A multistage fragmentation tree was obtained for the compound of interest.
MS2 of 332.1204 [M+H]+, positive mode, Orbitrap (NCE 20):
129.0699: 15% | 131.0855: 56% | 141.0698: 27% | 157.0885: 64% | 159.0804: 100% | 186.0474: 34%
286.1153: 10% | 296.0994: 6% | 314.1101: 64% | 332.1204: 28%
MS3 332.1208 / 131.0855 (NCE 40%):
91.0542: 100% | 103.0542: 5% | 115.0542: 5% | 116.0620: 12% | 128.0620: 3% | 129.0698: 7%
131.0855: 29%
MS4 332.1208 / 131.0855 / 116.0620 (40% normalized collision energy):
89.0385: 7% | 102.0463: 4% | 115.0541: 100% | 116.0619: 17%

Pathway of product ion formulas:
C17H16F2N3O2+, minus C7H5F2N3O2 gives C10H11+, minus CH3 gives C9H8+
Elemental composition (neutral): C17H15F2N3O2. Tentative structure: O=C(c1cc(C(F)F)ncn1)N1CCC2(C1)OCc1ccccc12.
